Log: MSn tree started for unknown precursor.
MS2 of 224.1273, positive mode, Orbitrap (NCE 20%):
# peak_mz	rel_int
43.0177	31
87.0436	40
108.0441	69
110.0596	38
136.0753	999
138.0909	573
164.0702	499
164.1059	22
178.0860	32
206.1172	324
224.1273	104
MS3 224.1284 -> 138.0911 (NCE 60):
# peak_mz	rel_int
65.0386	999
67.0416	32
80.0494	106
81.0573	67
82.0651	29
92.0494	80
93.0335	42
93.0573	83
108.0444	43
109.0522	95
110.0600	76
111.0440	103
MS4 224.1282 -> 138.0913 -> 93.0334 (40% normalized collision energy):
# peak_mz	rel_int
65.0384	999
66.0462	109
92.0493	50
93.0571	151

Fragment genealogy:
C12H18NO3+ -(C4H6O2)-> C8H12NO+ -(C2H7N)-> C6H5O+
1. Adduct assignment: [M+H]+
2. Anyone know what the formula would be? C12H17NO3
3. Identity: Bucetin
4. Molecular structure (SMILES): CCOc1ccc(NC(=O)CC(C)O)cc1
